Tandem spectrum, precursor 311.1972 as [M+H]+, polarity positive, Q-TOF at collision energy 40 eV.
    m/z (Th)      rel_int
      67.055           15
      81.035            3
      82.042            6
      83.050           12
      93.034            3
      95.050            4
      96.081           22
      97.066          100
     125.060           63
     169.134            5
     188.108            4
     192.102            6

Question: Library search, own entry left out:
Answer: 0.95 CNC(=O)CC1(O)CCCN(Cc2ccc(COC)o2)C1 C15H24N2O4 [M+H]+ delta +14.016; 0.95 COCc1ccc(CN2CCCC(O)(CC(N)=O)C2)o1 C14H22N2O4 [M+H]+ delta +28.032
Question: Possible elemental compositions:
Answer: C13H27FN2O5 (-1.5 ppm), C16H26N2O4 (+2.1 ppm), C11H27ClN6O2 (+4.9 ppm), C10H27N6O3P (+5.5 ppm), C17H27FN2S (+6.5 ppm); 21 CHNOPSFCl formulas within 10 ppm
Question: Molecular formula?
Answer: C16H26N2O4
Question: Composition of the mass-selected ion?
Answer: C16H27N2O4+
Question: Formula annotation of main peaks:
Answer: 125.060 C7H9O2+, 97.066 C6H9O+, 96.081 C6H10N+
Question: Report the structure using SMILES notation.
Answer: c1(CN2CCCC(O)(CC(=O)N(C)C)C2)ccc(COC)o1
Question: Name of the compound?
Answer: 2-(3-hydroxy-1-{[5-(methoxymethyl)furan-2-yl]methyl}piperidin-3-yl)-N,N-dimethylacetamide
